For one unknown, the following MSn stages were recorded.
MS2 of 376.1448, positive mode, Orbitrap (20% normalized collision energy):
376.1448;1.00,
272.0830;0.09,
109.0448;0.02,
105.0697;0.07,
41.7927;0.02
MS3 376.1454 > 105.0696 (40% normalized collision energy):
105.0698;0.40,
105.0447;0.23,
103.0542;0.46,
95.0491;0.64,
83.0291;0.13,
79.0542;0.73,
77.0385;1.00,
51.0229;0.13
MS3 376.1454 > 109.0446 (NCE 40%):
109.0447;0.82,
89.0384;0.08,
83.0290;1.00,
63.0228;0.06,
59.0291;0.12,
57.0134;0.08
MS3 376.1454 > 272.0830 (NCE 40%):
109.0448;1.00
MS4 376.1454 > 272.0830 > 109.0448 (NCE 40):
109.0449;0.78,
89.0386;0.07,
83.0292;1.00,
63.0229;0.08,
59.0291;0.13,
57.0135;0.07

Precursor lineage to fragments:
C22H19FN3O2+ -(C14H10FN3O2)-> C8H9+
C22H19FN3O2+ -(C15H13N3O2)-> C7H6F+
C22H19FN3O2+ -(C8H8)-> C14H11FN3O2+ -(C7H5N3O2)-> C7H6F+
Selected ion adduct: [M+H]+
Predicted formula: C22H18FN3O2
Propose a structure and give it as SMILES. O=c1c2ncccc2n(Cc2ccccc2F)c(=O)n1CCc1ccccc1
